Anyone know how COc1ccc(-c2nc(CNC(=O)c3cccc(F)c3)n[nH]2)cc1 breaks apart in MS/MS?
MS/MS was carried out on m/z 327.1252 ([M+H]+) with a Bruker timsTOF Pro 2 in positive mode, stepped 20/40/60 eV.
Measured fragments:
327.126 <999>[C17H16FN4O2+] 188.083 <795> 123.024 <639>[C7H4FO+] 95.029 <504>[C6H4F+] 134.060 <487>[C8H8NO+] 75.023 <45>[C6H3+] 74.015 <31> 119.037 <27>
CCS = 180.4
